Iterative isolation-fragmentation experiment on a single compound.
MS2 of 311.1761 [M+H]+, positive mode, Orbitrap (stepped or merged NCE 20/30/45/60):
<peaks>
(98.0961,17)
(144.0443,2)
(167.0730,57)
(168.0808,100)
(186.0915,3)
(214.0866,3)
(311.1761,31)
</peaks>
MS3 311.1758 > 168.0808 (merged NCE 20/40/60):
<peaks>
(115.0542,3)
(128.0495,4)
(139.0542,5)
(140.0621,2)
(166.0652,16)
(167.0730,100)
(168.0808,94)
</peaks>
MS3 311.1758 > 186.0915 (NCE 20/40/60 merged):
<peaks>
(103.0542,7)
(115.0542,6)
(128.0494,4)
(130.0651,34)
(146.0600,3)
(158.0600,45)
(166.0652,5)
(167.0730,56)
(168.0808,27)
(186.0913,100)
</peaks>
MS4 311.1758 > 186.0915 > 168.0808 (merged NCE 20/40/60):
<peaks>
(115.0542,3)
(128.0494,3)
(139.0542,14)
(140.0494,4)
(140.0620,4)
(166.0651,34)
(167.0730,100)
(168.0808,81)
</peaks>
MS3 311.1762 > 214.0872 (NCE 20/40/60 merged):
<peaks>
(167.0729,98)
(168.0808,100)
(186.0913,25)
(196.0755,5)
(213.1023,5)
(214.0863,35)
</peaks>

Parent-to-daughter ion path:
C19H23N2O2+ -(C7H13NO2)-> C12H10N+
Q: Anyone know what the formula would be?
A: C19H22N2O2
Q: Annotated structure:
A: OC1CCC(C)N(C(=O)c2nc3ccccc3cc2C2CC2)C1
